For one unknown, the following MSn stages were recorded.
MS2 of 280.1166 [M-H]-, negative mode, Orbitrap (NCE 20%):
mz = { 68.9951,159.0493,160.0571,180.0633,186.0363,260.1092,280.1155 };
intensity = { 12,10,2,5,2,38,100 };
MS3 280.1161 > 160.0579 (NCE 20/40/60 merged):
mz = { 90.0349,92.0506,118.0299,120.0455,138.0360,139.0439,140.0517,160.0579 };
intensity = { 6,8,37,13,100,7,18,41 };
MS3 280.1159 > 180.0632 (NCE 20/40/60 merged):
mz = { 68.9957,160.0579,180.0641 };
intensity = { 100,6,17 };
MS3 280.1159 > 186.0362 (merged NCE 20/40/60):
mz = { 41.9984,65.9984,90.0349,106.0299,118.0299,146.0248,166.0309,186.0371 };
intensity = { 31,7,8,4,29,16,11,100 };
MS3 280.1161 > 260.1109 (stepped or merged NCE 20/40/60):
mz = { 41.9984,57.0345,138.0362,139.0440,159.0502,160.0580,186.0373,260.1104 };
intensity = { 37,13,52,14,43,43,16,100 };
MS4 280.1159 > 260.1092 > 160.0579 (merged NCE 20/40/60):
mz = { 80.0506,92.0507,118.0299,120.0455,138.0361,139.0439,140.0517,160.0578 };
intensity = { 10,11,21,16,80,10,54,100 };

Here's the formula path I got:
C12H17F3NO3- -(C5H9FO2)-> C7H8F2NO-
C12H17F3NO3- -(FH)-> C12H16F2NO3- -(C5H8O2)-> C7H8F2NO-
Elemental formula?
C12H18F3NO3
Translate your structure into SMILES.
CC(C)(C)OC(=O)N1CCC(C(=O)C(F)(F)F)CC1
